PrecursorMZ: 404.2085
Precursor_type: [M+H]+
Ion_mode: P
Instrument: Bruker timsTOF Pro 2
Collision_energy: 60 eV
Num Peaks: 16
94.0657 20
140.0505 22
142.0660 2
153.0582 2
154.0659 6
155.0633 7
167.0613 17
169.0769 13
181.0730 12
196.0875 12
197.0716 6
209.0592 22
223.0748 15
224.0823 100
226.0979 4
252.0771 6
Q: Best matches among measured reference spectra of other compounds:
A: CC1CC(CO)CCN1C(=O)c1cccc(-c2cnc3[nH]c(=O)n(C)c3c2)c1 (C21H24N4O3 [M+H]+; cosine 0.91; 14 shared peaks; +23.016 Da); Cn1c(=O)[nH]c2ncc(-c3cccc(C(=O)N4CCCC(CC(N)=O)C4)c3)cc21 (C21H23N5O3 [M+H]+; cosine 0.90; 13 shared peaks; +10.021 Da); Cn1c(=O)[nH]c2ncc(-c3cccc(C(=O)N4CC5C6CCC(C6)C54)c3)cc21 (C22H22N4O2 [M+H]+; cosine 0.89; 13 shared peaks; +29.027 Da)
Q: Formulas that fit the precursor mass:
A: C23H25N5O2 (+1.0 ppm), C18H28F3N5S (-1.3 ppm), C16H31F2NO8 (-1.4 ppm), C17H35F2NO3S2 (-3.5 ppm), C17H33ClF3N3S (-5.8 ppm); 78 CHNOPSFCl formulas within 10 ppm
Q: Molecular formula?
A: C23H25N5O2
Q: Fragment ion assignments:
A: 252.0771 C14H10N3O2+; 224.0823 C13H10N3O+; 196.0875 C12H10N3+; 140.0505 C10H6N+; 94.0657 C6H8N+
Q: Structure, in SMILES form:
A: CC(CCc1cccn1C)NC(=O)c1cccc(-c2cnc3[nH]c(=O)n(C)c3c2)c1
